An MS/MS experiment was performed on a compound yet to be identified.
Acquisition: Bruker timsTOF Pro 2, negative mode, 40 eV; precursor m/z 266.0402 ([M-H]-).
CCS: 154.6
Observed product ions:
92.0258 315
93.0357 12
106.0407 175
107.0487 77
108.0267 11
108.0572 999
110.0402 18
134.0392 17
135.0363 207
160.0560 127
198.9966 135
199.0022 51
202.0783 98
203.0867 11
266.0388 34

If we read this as [M-H]-, the neutral should be 266.0402 + 1.0073 = 267.0475 Da.
34 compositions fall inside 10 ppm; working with C11H10FN3O2S (-1.1 ppm; RDBE 8).
Major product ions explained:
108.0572 C5H6N3-, loss of C6H3FO2S
106.0407 C5H4N3-, loss of C6H5FO2S
92.0258 C4H2N3-, loss of C7H7FO2S
Proposed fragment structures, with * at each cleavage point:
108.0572 *Nc1nccc(C)n1
106.0407 *Nc1nccc(C)n1
92.0258 *Nc1nccc(*)n1
The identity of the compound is Cc1ccnc(NS(=O)(=O)c2ccc(F)cc2)n1, formula C11H10FN3O2S.
